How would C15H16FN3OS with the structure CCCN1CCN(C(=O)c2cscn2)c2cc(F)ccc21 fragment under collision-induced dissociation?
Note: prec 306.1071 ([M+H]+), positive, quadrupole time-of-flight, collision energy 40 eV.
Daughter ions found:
HIGH: [165.0829]
MID: [111.9856,194.1220]
LOW: [151.0667,137.0515,83.9900]
Ion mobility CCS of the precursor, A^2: 166.3
